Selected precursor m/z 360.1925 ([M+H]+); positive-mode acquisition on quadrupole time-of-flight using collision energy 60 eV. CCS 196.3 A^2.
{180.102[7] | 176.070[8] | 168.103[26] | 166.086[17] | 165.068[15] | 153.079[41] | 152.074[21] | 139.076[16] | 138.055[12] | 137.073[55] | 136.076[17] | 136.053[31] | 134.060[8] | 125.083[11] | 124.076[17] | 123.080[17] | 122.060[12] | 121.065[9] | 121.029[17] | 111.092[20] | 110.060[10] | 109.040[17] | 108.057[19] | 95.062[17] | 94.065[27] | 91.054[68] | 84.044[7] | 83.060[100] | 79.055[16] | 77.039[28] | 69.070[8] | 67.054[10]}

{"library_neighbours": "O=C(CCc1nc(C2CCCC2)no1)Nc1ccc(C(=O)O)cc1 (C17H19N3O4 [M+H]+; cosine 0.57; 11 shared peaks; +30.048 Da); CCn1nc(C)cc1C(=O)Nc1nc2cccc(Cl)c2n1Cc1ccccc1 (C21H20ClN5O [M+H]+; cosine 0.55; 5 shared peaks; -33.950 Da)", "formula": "C19H25N3O4", "fragments": "153.079 C8H11NO2+; 137.073 C7H9N2O+; 136.053 C6H6N3O+; 91.054 C7H7+; 83.060 C4H7N2+", "diagnostic_ions": "77.039 = phenyl", "smiles": "COc1cc(NC(=O)CCc2nc(C3CCCC3)no2)cc(OC)c1C"}
